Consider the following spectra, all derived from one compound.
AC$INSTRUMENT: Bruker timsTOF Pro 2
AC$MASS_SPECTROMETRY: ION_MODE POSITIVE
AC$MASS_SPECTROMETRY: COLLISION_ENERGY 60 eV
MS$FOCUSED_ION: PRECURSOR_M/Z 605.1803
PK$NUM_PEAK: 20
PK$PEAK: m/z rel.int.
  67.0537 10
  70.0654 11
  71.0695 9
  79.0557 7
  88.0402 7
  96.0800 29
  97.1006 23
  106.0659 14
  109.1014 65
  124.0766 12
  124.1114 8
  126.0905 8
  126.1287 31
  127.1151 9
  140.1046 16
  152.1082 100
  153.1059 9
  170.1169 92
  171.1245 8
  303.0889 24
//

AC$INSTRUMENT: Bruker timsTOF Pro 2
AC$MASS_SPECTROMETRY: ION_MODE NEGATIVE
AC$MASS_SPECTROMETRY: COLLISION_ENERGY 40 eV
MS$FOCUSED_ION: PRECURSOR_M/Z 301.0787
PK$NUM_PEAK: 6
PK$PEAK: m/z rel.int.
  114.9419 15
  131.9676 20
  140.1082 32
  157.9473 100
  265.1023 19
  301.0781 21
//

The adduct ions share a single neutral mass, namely 302.0865 from 605.1803 as [2M+H]+; 302.0860 from 301.0787 as [M-H]-.
Predicted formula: C13H19ClN2O2S
Fragment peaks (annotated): from the [M-H]- precursor, 265.1023 C13H17N2O2S-, 157.9473 C5HClNOS-, 140.1082 C8H14NO-, 131.9676 C4H3ClNS-, 114.9419 C4ClS-
Candidate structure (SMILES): Clc1sccc1NC(=O)N1CCCC(CCO)CC1
